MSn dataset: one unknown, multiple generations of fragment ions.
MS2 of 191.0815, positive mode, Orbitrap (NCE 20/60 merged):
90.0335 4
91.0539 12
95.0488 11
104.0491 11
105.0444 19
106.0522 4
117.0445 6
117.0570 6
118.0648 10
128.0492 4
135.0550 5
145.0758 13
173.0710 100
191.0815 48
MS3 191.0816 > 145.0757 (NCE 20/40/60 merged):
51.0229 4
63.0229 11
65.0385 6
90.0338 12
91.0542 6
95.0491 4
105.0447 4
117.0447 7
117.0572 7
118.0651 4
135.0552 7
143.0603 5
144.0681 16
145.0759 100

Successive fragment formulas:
C10H11N2O2+ -(CH2O2)-> C9H9N2+
{"adduct": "[M+H]+", "formula": "C10H10N2O2", "smiles": "O=C(O)c1ccn2c(C)cc(C)nc12"}
